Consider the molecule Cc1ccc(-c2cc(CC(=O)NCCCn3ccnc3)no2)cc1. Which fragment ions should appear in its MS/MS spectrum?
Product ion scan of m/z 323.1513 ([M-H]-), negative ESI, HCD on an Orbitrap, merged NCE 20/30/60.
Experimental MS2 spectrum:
above 30% of base peak: 67.0295 [C3H3N2-] / 172.0759 [C11H10NO-] / 323.1509 [C18H19N4O2-]
5-30%: 214.0738 [C12H10N2O2-] / 215.0814 [C12H11N2O2-] / 255.1130 [C15H15N2O2-]
below 5%: 117.0703 / 213.0673
